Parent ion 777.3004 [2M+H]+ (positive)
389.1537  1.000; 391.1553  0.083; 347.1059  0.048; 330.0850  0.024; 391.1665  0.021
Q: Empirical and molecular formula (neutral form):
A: C20H24N2O4S
Q: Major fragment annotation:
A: 347.1059 C17H19N2O4S+
Q: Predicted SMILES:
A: c1(NC(=O)COc2ccc3c(c2)CCC3)ccc(S(=O)(=O)NC(C)C)cc1
Q: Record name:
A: 2-(2,3-dihydro-1H-inden-5-yloxy)-N-{4-[(propan-2-yl)sulfamoyl]phenyl}acetamide
Q: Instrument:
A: Bruker timsTOF Pro 2
Q: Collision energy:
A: 20 eV
Q: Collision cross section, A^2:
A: 281.7
